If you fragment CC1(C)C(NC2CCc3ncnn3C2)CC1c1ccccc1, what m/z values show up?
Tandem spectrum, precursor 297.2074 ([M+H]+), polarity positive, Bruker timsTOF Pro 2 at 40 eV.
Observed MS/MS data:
{"ions": [[117.070, 100, "C9H9+"], [91.055, 14, "C7H7+"], [122.072, 14, "C6H8N3+"], [115.055, 13, "C9H7+"], [131.086, 12, "C10H11+"], [96.056, 7, "C4H6N3+"], [159.117, 6, "C12H15+"], [193.145, 4, "C10H17N4+"], [110.097, 4, "C7H12N+"], [129.070, 4, "C10H9+"], [144.094, 3, "C11H12+"], [105.071, 3, "C8H9+"]]}
